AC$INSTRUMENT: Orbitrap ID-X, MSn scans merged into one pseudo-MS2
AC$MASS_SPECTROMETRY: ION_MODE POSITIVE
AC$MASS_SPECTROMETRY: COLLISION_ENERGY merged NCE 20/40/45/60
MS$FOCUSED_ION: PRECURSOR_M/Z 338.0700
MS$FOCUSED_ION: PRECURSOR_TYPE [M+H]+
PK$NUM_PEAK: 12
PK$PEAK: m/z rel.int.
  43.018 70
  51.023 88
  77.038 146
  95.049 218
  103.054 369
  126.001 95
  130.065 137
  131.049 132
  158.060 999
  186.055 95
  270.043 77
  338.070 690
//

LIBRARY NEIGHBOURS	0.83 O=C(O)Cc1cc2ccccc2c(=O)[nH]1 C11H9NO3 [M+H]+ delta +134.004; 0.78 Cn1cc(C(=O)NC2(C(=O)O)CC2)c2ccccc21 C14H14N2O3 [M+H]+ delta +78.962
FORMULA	C16H11N5O2S
RDBE	14
GROUPS	benzene ring, furan
SMILES	Cc1cc(-c2nn3c(-c4oc5ccccc5c4C)nnc3s2)no1
